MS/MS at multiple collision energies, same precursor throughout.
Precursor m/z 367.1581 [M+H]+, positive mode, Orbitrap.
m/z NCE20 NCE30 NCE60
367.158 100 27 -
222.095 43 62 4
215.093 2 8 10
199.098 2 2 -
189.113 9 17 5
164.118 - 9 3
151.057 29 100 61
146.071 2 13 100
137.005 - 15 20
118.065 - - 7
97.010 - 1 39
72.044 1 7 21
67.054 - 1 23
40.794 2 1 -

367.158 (C20H23N4OS+) dominates at low energy and 146.071 (C8H8N3+) at high energy.
Formula: C20H22N4OS
Smiles: O=C(NCCn1cc(-c2cccnc2)cn1)C1(c2cccs2)CCCC1
Name: N-{2-[4-(pyridin-3-yl)-1H-pyrazol-1-yl]ethyl}-1-(thiophen-2-yl)cyclopentane-1-carboxamide
